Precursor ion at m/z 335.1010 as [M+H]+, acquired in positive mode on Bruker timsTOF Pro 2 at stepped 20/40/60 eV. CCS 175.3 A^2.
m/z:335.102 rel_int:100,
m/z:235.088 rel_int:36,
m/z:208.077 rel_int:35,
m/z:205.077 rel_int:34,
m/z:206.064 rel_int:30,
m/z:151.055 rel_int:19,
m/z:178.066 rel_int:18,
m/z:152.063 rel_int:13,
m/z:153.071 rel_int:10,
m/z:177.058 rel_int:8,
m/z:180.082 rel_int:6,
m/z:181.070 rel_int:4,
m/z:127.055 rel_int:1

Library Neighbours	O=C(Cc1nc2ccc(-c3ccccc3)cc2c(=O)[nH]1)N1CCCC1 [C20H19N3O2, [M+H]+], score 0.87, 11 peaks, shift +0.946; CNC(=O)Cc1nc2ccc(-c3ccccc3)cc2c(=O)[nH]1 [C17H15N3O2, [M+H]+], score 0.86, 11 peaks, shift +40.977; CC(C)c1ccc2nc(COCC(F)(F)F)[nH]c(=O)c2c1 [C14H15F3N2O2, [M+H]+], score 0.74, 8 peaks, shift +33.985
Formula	C17H13F3N2O2
Rdbe	11
Groups	benzene ring; pyrimidine; trifluoromethyl
Name	6-phenyl-2-[(2,2,2-trifluoroethoxy)methyl]-3,4-dihydroquinazolin-4-one
Smiles	O=c1[nH]c(COCC(F)(F)F)nc2ccc(-c3ccccc3)cc12
